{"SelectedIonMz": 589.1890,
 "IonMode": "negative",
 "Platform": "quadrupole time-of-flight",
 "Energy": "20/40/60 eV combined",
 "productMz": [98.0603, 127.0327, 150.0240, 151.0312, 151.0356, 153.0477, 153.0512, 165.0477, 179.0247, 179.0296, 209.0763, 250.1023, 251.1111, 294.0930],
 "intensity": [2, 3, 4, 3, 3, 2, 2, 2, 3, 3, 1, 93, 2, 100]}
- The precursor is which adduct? [2M-H]-
- Which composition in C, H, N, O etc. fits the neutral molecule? C13H17N3O3S
- Does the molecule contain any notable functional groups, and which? carboxylic acid, amide, thiophene, pyrazole
- Identify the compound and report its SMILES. Cc1nn(C)c2sc(C(=O)N(CC(=O)O)C(C)C)cc12
